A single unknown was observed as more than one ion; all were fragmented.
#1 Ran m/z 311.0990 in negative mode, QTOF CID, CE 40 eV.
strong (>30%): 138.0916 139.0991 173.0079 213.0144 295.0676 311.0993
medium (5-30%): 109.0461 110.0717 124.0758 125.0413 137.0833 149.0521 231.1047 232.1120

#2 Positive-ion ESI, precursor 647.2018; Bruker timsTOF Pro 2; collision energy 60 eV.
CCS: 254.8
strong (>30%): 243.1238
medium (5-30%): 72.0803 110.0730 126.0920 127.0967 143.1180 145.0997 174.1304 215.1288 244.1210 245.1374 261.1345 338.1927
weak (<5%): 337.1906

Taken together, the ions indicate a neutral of 312.1063 from 311.0990 as [M-H]-; 312.1063 from 647.2018 as [2M+Na]+.
{"formula": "C13H17FN4O2S", "fragments": "from the [M-H]- precursor, 295.0676 C12H12FN4O2S-, 173.0079 C7H6FO2S-, 139.0991 C6H11N4-, 137.0833 C6H9N4-, 109.0461 C7H6F-", "smiles": "CC(C)c1nc(NS(=O)(=O)c2ccc(F)c(C)c2)n(C)n1"}
